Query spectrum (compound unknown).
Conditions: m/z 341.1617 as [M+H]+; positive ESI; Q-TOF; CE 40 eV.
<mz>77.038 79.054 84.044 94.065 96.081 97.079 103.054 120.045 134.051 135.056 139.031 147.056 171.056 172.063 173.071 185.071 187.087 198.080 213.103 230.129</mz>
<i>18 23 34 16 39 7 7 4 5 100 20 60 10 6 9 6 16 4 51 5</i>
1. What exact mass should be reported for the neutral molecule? 340.1535
2. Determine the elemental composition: C18H20N4O3
3. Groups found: amide, lactam, benzene ring
4. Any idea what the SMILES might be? C1C(NC(=O)C2CCC(=O)N2)CC12CC2Nc1nc2ccccc2o1
